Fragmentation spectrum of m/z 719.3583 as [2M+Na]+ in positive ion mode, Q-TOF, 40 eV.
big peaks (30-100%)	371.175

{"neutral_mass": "348.1849", "formula": "C19H25FN2O3", "precursor_ion": "C38H50F2N4NaO6+", "fragments": "371.175 C19H25FN2NaO3+"}
